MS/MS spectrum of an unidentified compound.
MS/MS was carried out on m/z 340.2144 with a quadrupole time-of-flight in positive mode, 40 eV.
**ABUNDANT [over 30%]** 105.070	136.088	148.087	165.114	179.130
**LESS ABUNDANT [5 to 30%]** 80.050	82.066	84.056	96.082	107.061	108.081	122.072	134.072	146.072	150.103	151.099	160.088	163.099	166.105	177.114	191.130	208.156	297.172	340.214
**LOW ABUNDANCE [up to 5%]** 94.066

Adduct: [M+H]+
Formula: C19H25N5O
Groups: amide; tertiary amine; benzene ring; pyrrolidine
Smiles: CN1CC(c2nnc(C)[nH]2)C2(C1)CN(C(=O)Cc1ccccc1C)C2
